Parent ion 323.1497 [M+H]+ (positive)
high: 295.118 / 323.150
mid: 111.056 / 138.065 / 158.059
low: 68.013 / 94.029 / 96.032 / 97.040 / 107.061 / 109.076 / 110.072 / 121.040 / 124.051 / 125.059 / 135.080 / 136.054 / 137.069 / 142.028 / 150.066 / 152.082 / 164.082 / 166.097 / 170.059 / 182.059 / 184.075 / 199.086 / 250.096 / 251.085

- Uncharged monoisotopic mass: 322.1417
- Possible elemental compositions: C13H18F4N4O (+2.3 ppm), C12H23ClF4N2O (-3.4 ppm), C12H23ClN4O4 (+5.1 ppm), C15H19FN4O3 (-5.3 ppm), C12H20F2N4O4 (-8.8 ppm); 37 CHNOPSFCl formulas within 10 ppm
- Determine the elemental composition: C13H18F4N4O
- Label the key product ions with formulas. 295.118 C11H15F4N4O+; 138.065 C6H8N3O+; 111.056 C5H7N2O+
- Identify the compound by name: 4-ethoxy-6-[4-(2,2,3,3-tetrafluoropropyl)piperazin-1-yl]pyrimidine
- Structural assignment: CCOc1cc(N2CCN(CC(F)(F)C(F)F)CC2)ncn1
- Instrument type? Bruker timsTOF Pro 2
- CE: 20/40/60 eV combined
- Collision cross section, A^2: 172.4
